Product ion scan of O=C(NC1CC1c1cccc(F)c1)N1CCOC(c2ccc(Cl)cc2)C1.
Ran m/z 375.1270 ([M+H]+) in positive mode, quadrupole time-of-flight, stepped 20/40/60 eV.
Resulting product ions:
productMz 70.0290, intensity 263; productMz 72.0447, intensity 230; productMz 135.0611, intensity 191; productMz 198.0679, intensity 388; productMz 224.0483, intensity 999; productMz 375.1275, intensity 169
Ion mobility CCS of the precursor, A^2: 195.9
